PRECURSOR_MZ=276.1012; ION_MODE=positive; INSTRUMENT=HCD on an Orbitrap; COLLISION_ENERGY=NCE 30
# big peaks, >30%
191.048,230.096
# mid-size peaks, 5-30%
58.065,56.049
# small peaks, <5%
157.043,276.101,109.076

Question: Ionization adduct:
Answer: [M+H]+
Question: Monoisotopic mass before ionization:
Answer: 275.0940
Question: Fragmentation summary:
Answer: 230.096 C9H16N3O2S+, 157.043 C6H9N2OS+, 58.065 C3H8N+, 56.049 C3H6N+
Question: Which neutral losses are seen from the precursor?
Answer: CH2O2 (formic acid (or H2O + CO)) to 230.096
Question: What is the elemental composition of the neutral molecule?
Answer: C10H17N3O4S
Question: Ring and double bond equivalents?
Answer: 4
Question: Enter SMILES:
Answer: CCn1cc(S(=O)(=O)N(C)C(C)C(=O)O)nc1C
